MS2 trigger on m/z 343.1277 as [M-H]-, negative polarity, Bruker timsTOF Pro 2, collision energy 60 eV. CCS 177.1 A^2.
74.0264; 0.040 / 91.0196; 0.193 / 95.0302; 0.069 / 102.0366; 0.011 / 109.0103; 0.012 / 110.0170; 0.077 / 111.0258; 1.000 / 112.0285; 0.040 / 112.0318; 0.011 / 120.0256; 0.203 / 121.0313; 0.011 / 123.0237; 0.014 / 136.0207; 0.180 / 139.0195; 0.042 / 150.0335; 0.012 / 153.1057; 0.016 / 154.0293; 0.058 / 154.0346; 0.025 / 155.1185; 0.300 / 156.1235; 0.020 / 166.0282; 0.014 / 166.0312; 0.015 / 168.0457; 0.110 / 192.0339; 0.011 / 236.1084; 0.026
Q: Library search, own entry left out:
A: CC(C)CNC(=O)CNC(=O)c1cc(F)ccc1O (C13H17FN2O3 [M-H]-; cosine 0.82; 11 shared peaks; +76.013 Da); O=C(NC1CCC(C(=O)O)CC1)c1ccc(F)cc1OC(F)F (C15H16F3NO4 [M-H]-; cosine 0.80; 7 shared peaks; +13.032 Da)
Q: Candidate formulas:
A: C11H25N2O8P (+0.4 ppm), C16H19F3N2O3 (+0.6 ppm), C14H24N4O2S2 (+2.6 ppm), C24H18F2 (-7.8 ppm), C11H20N8O3S (-8.5 ppm); 71 CHNOPSFCl formulas within 10 ppm
Q: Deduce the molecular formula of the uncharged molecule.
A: C16H19F3N2O3
Q: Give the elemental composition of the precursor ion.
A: C16H18F3N2O3-
Q: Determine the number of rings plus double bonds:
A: 7
Q: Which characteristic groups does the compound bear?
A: amide, benzene ring, aryl fluoride
Q: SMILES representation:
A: O=C(CNC(=O)c1ccc(F)cc1OC(F)F)NC1CCCCC1
